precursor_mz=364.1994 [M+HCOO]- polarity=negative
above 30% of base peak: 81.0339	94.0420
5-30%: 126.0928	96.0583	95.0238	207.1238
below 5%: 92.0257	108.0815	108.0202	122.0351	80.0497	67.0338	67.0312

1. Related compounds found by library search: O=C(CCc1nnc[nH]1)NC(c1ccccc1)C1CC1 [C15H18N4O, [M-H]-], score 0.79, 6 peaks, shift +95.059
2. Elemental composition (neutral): C16H25N5O2
3. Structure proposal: CC(C)=CCNC(=O)Nc1cnn(CC(=O)NC2CCCC2)c1
4. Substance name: N-cyclopentyl-2-(4-{[(3-methylbut-2-en-1-yl)carbamoyl]amino}-1H-pyrazol-1-yl)acetamide
5. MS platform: Bruker timsTOF Pro 2
6. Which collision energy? 60 eV
7. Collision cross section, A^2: 195.8
